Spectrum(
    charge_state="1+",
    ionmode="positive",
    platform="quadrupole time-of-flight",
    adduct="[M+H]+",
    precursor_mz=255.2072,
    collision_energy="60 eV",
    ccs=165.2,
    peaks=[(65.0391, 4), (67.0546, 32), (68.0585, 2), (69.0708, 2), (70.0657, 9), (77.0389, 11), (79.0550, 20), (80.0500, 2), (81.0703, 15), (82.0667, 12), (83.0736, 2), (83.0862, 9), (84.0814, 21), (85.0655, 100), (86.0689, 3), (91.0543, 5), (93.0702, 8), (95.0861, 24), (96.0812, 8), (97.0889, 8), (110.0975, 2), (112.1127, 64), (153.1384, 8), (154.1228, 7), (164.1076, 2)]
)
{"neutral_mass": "254.1994", "precursor_ion": "C14H27N2O2+", "fragments": "112.1127 C7H14N+; 95.0861 C7H11+; 85.0655 C5H9O+; 84.0814 C5H10N+; 67.0546 C5H7+", "diagnostic_ions": "84.0814 = tetrahydropyridinium (piperidine type)", "formula": "C14H26N2O2", "groups": "amide, primary amine, piperidine", "smiles": "CC1CCCN(C(=O)CC2CCCCO2)C1CN"}
